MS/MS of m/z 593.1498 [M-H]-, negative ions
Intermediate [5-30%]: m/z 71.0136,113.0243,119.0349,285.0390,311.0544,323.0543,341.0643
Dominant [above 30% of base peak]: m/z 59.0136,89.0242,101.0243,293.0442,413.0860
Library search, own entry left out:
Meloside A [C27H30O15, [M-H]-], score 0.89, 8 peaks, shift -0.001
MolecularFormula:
C27H30O15
Precursor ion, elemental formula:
C27H29O15-
Determine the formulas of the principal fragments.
413.0860 C21H17O9-; 293.0442 C17H9O5-; 101.0243 C4H5O3-; 89.0242 C3H5O3-; 59.0136 C2H3O2-
Which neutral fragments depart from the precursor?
C6H12O6 (a hexose) to 413.0860
npclassifier:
Shikimates and Phenylpropanoids; Flavonoids
Can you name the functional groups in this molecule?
phenol; alcohol; glycoside; benzene ring
Translate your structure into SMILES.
O=c1cc(-c2ccc(O)cc2)oc2c(C3OC(CO)C(O)C(O)C3OC3OC(CO)C(O)C(O)C3O)c(O)cc(O)c12
Instrument:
Orbitrap ID-X
CE:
NCE 30%
